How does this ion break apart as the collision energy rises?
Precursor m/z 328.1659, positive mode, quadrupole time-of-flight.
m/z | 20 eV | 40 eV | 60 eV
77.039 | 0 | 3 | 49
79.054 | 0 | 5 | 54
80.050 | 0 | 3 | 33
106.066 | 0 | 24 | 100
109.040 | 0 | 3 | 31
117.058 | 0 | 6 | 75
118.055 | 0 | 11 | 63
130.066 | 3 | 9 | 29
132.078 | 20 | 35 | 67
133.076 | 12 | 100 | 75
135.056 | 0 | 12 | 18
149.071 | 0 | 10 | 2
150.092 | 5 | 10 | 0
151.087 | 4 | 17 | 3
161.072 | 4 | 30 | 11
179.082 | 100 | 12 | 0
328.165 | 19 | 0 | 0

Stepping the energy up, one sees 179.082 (C9H11N2O2+) lose its lead to 106.066 (C7H8N+).
Which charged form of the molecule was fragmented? [M+H]+
Fragmentation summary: 179.082 C9H11N2O2+, 161.072 C9H9N2O+, 151.087 C8H11N2O+, 135.056 C7H7N2O+, 133.076 C8H9N2+, 130.066 C9H8N+, 117.058 C8H7N+, 109.040 C5H5N2O+
Which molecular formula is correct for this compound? C18H21N3O3
Molecular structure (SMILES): O=C(c1c[nH]nc1C1CCOCC1)N1CC(CO)c2ccccc21
